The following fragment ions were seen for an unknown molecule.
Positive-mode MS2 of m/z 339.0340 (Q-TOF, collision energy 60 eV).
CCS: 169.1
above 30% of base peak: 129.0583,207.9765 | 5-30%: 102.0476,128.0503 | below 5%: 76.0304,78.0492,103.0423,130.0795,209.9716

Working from [M+H]+: M = 339.0340 - 1.0073 = 338.0267 Da.
Allowing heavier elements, C14H15BrN2O3 fits at +0.4 ppm (RDBE 8).
Here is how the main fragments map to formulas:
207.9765 C9H7BrN+, loss of C5H9NO3
129.0583 C9H7N+, loss of C5H9BrNO3
128.0503 C9H6N+, loss of C5H10BrNO3
Matched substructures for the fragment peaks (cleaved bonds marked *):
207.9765 *Cc1cc2cc(Br)ccc2[nH]1
129.0583 *Cc1cc2cc(*)ccc2[nH]1
128.0503 *Cc1cc2cc(*)ccc2[nH]1
Spectrum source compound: CCC(C(=O)O)C(=O)NCc1cc2cc(Br)ccc2[nH]1, C14H15BrN2O3.
